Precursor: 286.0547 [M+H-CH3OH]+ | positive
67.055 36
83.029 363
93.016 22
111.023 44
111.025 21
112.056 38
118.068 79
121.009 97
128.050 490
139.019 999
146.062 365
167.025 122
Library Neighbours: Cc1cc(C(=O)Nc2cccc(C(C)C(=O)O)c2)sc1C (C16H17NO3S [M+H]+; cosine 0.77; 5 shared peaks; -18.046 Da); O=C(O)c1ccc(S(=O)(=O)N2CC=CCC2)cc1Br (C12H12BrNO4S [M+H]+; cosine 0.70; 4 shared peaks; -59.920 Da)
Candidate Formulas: C13H16FNO5S (+1.0 ppm), C10H14F3NO7 (+4.4 ppm), C13H19NO4S2 (-6.0 ppm), C17H8FN5O (+7.4 ppm), C12H19Cl2F2NO2 (-7.7 ppm); 55 CHNOPSFCl formulas within 10 ppm
Formula: C13H16FNO5S
Name: 2-fluoro-4-[(4-methoxypiperidin-1-yl)sulfonyl]benzoic acid
Smiles: COC1CCN(S(=O)(=O)c2ccc(C(=O)O)c(F)c2)CC1
Instrument: Bruker timsTOF Pro 2
Collision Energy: 40 eV
Ccs: 159.4
